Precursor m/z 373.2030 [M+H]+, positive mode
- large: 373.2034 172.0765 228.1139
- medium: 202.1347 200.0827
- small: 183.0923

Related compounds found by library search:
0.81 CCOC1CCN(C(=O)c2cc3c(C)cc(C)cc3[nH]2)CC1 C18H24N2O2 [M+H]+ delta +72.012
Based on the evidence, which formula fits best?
C23H24N4O
Elemental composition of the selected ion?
C23H25N4O+
Loss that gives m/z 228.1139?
C10H11N
Annotation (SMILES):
Cc1ccc2[nH]c(C(=O)N3CCC(c4c[nH]c5ncccc45)CC3)cc2c1C
Instrument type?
Bruker timsTOF Pro 2
CE:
20 eV
CCS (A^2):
190.8
